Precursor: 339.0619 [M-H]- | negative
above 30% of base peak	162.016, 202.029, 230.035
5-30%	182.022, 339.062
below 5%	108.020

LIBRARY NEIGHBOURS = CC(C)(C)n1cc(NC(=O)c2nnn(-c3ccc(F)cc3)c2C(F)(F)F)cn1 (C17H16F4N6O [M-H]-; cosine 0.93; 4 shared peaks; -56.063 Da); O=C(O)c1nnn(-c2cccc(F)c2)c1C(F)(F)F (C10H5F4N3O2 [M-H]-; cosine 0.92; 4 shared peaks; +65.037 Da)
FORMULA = C13H8F4N6O
NAME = 1-(3-fluorophenyl)-N-(1H-pyrazol-4-yl)-5-(trifluoromethyl)-1H-1,2,3-triazole-4-carboxamide
SMILES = O=C(Nc1cn[nH]c1)c1nnn(-c2cccc(F)c2)c1C(F)(F)F
INSTRUMENT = Bruker timsTOF Pro 2
COLLISION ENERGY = 20 eV
CCS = 167.8
